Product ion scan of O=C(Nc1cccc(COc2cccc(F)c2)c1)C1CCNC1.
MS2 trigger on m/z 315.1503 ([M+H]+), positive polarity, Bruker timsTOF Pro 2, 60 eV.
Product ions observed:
<peaks>
68.050	0.25
69.034	0.40
70.065	1.00
90.047	0.33
105.059	0.30
106.066	0.29
107.073	0.27
119.073	0.25
</peaks>
